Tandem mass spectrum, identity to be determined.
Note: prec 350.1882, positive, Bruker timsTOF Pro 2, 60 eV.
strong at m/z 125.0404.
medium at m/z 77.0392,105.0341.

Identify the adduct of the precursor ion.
[M+H]+
What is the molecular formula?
C18H24FN3O3
Candidate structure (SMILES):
CCOc1ccc(CN2CC(N3CC(C(=O)NC)CC3=O)C2)cc1F
